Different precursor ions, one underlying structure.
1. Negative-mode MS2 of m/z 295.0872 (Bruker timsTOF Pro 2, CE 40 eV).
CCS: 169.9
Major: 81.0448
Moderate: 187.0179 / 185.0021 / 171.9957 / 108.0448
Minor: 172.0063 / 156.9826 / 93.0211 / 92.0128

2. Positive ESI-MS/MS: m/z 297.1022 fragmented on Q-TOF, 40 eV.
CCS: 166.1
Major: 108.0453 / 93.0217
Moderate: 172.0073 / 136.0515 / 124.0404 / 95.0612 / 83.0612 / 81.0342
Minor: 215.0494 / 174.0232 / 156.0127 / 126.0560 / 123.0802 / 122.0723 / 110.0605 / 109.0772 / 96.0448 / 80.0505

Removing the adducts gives 296.0945 from 295.0872 as [M-H]-, 296.0949 from 297.1022 as [M+H]+.
What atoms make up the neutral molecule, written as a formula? C12H16N4O3S
MS2 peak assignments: from the [M-H]- precursor, 187.0179 C6H7N2O3S-, 185.0021 C6H5N2O3S-, 108.0448 C6H6NO-, 81.0448 C4H5N2-
Connectivity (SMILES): O=S(=O)(NCCn1cc(C)cn1)c1ccc(OC)nc1
Name: 6-methoxy-N-[2-(4-methyl-1H-pyrazol-1-yl)ethyl]pyridine-3-sulfonamide
